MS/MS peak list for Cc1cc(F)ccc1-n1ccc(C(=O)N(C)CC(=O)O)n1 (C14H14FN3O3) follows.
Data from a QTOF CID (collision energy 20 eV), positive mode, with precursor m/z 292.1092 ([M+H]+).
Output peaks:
203.062;100 [C11H8FN2O+]
221.073;7
246.104;5 [C13H13FN3O+]
292.110;10 [C14H15FN3O3+]
Ion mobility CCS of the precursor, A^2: 164.8
